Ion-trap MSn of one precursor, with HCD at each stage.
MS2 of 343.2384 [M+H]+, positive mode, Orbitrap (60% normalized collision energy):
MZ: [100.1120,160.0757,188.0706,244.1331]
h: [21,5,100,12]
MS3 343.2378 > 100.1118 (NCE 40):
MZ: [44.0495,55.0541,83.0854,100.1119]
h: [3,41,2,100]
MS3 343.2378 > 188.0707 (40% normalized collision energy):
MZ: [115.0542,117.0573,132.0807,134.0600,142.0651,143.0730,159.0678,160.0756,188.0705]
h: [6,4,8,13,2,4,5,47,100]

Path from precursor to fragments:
C21H31N2O2+ -(C15H17NO2)-> C6H14N+
C21H31N2O2+ -(C10H21N)-> C11H10NO2+
- MolecularFormula: C21H30N2O2
- Please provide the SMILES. Cc1[nH]c2ccc(OCC(C)C)cc2c(=O)c1CN1CCC(C)CC1
